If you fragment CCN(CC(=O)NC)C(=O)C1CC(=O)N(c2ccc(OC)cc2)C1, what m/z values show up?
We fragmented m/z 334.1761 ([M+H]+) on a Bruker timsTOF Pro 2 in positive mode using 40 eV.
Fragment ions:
136.0761  100%; 275.1395  39%; 190.0866  34%; 150.0919  24%; 149.0472  21%; 112.0763  16%; 176.1074  12%; 162.0920  7%; 140.0712  7%; 121.0528  6%; 168.0665  6%; 135.0684  6%; 134.0603  5%; 148.0758  4%; 108.0576  4%; 117.1026  4%
CCS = 178.4
